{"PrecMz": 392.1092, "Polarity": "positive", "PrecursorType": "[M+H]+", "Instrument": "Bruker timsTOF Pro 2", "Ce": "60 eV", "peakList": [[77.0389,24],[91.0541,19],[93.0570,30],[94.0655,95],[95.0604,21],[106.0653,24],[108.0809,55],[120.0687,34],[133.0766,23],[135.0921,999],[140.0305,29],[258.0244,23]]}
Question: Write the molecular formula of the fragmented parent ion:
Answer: C18H17ClF2N5O+
Question: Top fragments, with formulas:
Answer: 135.0921 C8H11N2+, 108.0809 C7H10N+, 94.0655 C6H8N+
Question: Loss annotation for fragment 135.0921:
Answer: C10H6ClF2N3O
Question: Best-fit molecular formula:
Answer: C18H16ClF2N5O
Question: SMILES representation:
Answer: Cn1ncc2c1CCCC2Nc1cnn(-c2ccc(F)cc2F)c(=O)c1Cl
